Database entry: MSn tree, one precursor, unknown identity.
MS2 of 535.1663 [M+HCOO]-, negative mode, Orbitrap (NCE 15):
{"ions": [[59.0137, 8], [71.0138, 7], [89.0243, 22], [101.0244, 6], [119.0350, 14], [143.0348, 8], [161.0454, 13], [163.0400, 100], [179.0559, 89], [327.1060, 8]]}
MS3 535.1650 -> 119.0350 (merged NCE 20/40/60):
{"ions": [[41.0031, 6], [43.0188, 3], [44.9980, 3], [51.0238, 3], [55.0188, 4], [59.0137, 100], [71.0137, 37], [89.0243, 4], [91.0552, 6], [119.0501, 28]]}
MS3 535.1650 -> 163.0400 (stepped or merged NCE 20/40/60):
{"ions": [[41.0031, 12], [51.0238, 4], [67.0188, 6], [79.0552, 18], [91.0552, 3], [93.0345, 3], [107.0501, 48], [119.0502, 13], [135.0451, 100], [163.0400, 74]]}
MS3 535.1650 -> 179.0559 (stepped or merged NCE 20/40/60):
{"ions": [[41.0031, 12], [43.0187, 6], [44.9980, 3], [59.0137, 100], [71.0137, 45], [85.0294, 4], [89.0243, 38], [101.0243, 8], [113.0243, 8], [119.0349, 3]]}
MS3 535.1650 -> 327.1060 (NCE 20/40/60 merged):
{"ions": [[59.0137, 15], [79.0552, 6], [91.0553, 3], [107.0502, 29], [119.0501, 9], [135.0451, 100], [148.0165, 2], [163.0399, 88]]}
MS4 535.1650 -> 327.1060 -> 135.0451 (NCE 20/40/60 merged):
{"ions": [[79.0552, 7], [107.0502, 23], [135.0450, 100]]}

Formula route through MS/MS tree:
C22H31O15- -(C18H24O11)-> C4H7O4-
C22H31O15- -(C13H24O12)-> C9H7O3-
C22H31O15- -(C16H20O9)-> C6H11O6-
C22H31O15- -(C7H12O7)-> C15H19O8- -(C7H12O6)-> C8H7O2-
Question: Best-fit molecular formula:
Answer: C21H30O13
Question: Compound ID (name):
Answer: Teucardoside
Question: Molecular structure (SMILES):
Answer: CC1=CC(=O)C2(OC3OC(C)C(O)C(O)C3O)C=COC(OC3OC(CO)C(O)C(O)C3O)C12
